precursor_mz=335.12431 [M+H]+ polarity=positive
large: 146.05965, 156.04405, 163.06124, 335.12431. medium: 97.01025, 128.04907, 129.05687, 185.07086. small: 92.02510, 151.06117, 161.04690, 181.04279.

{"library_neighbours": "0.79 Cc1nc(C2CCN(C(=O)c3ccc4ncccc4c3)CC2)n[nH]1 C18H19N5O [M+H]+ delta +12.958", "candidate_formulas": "C17H14N6O2 (-2.4 ppm), C19H17F3O2 (-3.1 ppm), C10H19F4N4O2P (-3.4 ppm), C17H16F6 (+4.2 ppm); 39 CHNOPSFCl formulas within 5 ppm", "formula": "C17H14N6O2", "groups": "amide, methoxy, benzene ring, pyridine", "smiles": "COc1ccc2nnc(CNC(=O)c3ccc4ncccc4c3)n2n1", "instrument": "Orbitrap ID-X", "collision_energy": "NCE 20/30/45/60 merged"}
